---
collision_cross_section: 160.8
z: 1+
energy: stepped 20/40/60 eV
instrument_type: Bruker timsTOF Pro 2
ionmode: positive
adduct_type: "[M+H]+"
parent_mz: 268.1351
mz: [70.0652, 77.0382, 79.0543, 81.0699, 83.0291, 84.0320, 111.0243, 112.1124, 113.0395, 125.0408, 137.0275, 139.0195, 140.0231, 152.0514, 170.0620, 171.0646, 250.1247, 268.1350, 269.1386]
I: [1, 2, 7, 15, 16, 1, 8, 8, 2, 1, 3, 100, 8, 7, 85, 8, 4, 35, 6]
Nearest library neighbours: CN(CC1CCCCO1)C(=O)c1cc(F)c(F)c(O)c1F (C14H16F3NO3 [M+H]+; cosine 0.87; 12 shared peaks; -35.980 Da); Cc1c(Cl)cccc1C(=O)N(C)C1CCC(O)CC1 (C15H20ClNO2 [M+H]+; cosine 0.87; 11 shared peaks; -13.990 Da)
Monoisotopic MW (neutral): 267.1271
Formula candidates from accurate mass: C14H18FNO3 (+2.8 ppm), C12H20F3NS (+3.6 ppm), C14H21NO2S (-5.5 ppm), C7H21N7S2 (-8.1 ppm), C11H22FNO3S (-9.8 ppm); 16 CHNOPSFCl formulas within 10 ppm
Deduce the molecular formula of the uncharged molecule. C14H18FNO3
Proposed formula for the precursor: C14H19FNO3+
Identify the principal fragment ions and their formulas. 170.0620 C8H9FNO2+, 139.0195 C7H4FO2+, 83.0291 C5H4F+
Can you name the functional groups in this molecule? amide, phenol, alcohol, benzene ring, aryl fluoride
Top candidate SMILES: CN(C(=O)c1ccc(O)cc1F)C1CCC(O)CC1
